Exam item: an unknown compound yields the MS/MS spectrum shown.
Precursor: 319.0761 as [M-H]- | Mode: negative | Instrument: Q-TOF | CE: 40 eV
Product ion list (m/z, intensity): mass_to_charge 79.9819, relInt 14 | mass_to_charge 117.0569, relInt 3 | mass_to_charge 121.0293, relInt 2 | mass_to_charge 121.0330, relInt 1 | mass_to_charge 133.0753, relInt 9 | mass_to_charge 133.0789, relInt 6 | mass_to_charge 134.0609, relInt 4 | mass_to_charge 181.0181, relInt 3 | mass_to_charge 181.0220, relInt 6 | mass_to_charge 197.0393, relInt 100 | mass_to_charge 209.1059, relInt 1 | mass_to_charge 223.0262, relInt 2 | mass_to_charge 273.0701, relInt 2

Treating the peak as [M-H]- leaves a neutral of 319.0761 + 1.0073 = 320.0834 Da.
formula_candidates=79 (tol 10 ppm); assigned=C15H16N2O4S; error=+0.9 ppm; rdbe=9
Assign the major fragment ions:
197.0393 C8H9N2O2S-, loss of C7H6O2
134.0609 C8H8NO-, loss of C7H7NO3S
79.9819 H2NO2S-, loss of C15H13NO2
Structural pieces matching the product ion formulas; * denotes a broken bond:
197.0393 *N1CCc2ccc(S(N)(=O)=O)cc21
79.9819 *S(N)(=O)=O
Assigned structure CCc1ccc(C(=O)N2CCc3ccc(S(N)(=O)=O)cc32)o1; molecular formula C15H16N2O4S.
Some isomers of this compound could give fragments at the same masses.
